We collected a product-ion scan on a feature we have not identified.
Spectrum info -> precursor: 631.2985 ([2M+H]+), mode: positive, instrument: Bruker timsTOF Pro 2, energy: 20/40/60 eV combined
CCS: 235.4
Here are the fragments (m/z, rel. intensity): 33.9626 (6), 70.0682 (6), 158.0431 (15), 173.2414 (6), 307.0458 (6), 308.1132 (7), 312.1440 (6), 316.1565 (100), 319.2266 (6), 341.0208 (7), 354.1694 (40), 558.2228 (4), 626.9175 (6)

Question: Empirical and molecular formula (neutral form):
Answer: C16H20F3NO2
Question: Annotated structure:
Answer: O=C(COCC(F)(F)F)NCC1CCCC1c1ccccc1
